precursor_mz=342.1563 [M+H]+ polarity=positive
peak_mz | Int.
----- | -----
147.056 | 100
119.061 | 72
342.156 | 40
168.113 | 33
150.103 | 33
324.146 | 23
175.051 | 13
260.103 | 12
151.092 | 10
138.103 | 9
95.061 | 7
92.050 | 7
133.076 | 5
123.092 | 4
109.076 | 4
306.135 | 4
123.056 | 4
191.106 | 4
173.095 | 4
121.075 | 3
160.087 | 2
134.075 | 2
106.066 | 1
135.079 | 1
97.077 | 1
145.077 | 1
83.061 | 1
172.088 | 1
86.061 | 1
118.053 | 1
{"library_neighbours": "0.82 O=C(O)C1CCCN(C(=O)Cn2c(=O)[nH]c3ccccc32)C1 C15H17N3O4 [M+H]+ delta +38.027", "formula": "C17H19N5O3", "fragments": "168.113 C8H14N3O+, 147.056 C8H7N2O+, 119.061 C7H7N2+", "smiles": "Cn1nccc1C1OCCC1NC(=O)Cn1c(=O)[nH]c2ccccc21", "instrument": "Bruker timsTOF Pro 2", "collision_energy": "20/40/60 eV combined", "ccs": "179.3"}
